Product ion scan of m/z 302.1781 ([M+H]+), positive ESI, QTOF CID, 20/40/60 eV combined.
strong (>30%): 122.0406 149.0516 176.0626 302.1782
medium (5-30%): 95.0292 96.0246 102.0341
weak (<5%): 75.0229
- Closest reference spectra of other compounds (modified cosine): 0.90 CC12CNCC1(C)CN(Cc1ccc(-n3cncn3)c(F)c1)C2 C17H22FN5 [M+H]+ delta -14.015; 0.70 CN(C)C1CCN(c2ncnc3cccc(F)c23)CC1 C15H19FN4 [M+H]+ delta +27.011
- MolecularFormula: C16H20FN5
- What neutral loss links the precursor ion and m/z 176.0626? C7H14N2
- Enter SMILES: Fc1cc(CN2CCC3CCC(C2)N3)ccc1-n1cncn1
